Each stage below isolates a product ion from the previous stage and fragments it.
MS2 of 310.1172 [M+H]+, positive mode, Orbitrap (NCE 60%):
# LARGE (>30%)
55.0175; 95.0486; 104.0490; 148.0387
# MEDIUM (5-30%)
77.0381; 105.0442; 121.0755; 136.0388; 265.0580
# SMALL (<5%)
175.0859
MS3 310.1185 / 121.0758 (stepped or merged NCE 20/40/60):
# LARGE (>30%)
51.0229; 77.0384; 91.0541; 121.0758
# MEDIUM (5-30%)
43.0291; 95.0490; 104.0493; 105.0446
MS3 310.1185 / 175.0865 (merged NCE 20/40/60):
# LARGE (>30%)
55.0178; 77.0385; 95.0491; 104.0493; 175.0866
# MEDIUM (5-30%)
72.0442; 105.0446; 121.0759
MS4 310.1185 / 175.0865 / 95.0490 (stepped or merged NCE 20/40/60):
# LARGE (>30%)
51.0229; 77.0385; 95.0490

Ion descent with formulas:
C17H16N3O3+, minus C10H7NO3 gives C7H9N2+
C17H16N3O3+, minus C7H5NO2 gives C10H11N2O+
What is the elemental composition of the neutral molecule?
C17H15N3O3
Annotated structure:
O=c1oc2ccccc2n1CCC(=O)NN=Cc1ccccc1
